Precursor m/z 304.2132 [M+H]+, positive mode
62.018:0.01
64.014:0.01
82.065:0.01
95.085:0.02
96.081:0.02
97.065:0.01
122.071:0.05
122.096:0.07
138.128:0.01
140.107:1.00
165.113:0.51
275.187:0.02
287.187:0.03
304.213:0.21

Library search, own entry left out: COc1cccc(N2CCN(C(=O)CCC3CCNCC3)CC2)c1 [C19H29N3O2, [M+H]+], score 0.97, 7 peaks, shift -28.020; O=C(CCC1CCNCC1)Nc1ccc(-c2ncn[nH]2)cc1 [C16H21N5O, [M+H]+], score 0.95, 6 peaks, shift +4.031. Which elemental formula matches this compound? C16H25N5O. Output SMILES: O=C(CCC1CCNCC1)N1CCN(c2cnccn2)CC1. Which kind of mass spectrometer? Orbitrap ID-X. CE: NCE 30%.
